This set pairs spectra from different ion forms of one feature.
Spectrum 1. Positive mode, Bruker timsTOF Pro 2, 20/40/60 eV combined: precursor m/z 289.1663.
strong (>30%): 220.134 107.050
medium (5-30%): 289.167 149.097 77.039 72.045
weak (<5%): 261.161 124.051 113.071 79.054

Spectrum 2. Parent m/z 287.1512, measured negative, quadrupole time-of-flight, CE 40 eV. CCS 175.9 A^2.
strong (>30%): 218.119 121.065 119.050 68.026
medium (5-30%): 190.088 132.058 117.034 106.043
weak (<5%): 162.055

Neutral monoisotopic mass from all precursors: 288.1590 from 289.1663 as [M+H]+, 288.1585 from 287.1512 as [M-H]-.
1. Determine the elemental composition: C15H20N4O2
2. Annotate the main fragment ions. from the [M-H]- precursor, 218.119 C13H16NO2-, 190.088 C11H12NO2-, 121.065 C8H9O-, 119.050 C8H7O-, 68.026 C2H2N3-
3. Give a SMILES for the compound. CC(CCc1ccc(O)cc1)NC(=O)CCn1ccnn1
